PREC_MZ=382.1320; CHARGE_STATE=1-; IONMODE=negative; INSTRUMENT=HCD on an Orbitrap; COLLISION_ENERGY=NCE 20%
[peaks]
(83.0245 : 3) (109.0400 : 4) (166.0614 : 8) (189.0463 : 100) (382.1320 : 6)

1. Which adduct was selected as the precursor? [M-H]-
2. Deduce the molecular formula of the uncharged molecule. C19H18FN5O3
3. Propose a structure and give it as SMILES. Cc1cc(=O)n(CC(=O)NCCn2nc(-c3ccc(F)cc3)ccc2=O)cn1
